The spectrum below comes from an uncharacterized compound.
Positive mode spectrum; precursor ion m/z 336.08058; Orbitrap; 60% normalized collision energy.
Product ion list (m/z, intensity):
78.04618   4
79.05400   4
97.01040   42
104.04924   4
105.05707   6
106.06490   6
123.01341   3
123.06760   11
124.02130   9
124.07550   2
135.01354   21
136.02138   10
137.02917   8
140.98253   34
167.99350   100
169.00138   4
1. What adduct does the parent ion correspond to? [M+H]+
2. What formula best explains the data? C11H13N9S2
3. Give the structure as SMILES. n1c(CSc2nnnn2C)cccc1CSc1nnnn1C
